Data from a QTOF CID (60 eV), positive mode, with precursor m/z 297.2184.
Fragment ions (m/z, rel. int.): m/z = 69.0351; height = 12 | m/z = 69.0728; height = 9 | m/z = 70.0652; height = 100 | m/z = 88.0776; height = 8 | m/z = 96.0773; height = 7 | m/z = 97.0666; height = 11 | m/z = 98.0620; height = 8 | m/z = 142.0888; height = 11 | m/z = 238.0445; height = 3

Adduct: [M+H]+
Mass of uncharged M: 296.2100
Write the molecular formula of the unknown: C16H28N2O3
Formula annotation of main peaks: 98.0620 C5H8NO+, 97.0666 C6H9O+, 88.0776 C4H10NO+, 70.0652 C4H8N+, 69.0351 C4H5O+
Which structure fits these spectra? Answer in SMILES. CN(CC(O)CNC(=O)C1(C)CCC1)C(=O)C1(C)CCC1
What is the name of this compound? N-{2-hydroxy-3-[(1-methylcyclobutyl)formamido]propyl}-N,1-dimethylcyclobutane-1-carboxamide
